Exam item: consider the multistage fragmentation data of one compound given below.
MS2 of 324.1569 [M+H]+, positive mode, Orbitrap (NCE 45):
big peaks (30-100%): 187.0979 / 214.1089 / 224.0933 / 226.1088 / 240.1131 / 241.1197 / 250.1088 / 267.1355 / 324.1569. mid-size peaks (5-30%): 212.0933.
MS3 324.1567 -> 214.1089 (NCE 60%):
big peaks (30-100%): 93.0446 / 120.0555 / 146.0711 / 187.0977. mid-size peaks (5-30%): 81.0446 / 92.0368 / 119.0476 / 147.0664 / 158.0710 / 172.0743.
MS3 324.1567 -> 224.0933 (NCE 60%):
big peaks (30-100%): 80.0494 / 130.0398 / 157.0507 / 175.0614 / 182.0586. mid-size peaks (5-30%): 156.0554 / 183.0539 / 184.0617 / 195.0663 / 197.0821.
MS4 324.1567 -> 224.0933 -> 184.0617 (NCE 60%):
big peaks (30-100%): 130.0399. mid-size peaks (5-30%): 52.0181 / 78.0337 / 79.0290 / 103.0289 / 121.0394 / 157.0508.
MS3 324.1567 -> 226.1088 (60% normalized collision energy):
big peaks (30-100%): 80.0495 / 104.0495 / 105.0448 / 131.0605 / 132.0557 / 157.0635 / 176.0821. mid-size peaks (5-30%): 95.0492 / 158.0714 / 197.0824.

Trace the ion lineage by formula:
C16H18N7O+ -(C4H8N2O)-> C12H10N5+ -(C3H4)-> C9H6N5+
Formula	C16H17N7O
Smiles	O=C1NCCC1n1cc(Nc2nccn3nc(C4CC4)cc23)cn1
